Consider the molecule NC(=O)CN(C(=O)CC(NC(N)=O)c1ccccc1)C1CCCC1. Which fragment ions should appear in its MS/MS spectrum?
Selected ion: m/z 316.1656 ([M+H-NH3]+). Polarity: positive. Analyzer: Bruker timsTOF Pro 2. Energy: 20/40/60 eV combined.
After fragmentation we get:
high [30-100%]: [103.055 [C8H7+] 106.066 [C7H8N+] 131.050 [C9H7O+] 256.133 [C16H18NO2+]]
mid [5-30%]: [77.039 [C6H5+] 79.055 [C6H7+] 98.098 [C6H12N+] 140.108 [C8H14NO+] 149.072 [C8H9N2O+] 168.103 [C9H14NO2+]]
low [0-5%]: [228.139 [C15H18NO+]]
Ion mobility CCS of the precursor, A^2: 173.8
